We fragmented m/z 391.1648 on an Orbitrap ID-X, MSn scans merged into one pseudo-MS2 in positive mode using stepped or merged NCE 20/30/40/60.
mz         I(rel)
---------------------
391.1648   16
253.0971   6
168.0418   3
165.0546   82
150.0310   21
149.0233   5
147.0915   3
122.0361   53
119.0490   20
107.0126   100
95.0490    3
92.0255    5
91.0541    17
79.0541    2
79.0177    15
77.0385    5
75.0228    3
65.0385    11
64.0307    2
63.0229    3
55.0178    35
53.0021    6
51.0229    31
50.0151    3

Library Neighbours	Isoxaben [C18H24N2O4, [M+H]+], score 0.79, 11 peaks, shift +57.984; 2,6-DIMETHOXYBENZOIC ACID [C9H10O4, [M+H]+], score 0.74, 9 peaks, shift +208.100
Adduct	[M+H]+
Neutral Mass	390.1580
Candidate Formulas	C13H20F2N8O4 (-0.1 ppm), C21H24F2N2OS (-0.6 ppm), C23H22N2O4 (-1.1 ppm), C13H28F2N4O3S2 (+1.1 ppm), C12H24F2N4O8 (+3.3 ppm); 59 CHNOPSFCl formulas within 5 ppm
Formula	C23H22N2O4
Precursor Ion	C23H23N2O4+
Smiles	COc1cccc(OC)c1C(=O)Nc1cccc(NC(=O)c2ccccc2C)c1
